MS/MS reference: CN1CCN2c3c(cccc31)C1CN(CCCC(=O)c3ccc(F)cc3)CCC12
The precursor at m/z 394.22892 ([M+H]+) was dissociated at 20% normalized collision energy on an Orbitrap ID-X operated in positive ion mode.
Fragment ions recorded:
- 394.22870: 100 [C24H29FN3O+]
- 165.07108: 50 [C10H10FO+]
- 230.16522: 8 [C14H20N3+]
- 208.11308: 3 [C12H15FNO+]
- 255.17284: 2
